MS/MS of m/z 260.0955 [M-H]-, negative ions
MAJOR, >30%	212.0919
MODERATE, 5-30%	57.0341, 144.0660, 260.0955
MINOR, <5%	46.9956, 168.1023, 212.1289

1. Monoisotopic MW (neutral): 261.1035
2. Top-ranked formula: C11H19NO4S
3. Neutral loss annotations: CH4S (methanethiol) to 212.0919
4. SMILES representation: CSCC(C)C(=O)N1CCOCC1CC(=O)O
5. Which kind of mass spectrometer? Orbitrap ID-X
6. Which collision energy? 15% (normalized)
